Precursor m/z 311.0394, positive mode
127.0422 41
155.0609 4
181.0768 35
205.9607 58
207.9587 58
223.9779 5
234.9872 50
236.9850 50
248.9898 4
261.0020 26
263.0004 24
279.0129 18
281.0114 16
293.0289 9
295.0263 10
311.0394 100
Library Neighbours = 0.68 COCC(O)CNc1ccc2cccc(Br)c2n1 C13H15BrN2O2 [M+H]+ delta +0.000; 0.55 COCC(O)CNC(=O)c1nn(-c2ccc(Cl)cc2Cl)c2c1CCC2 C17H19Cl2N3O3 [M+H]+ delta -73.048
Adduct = [M+H]+
Formula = C13H15BrN2O2
Fragments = 234.9872 C10H8BrN2+; 205.9607 C9H5BrN+; 127.0422 C9H5N+
Smiles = COCC(O)CNc1ccc2cc(Br)ccc2n1
Instrument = Bruker timsTOF Pro 2
Collision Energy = 20/40/60 eV combined
Ccs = 160.5
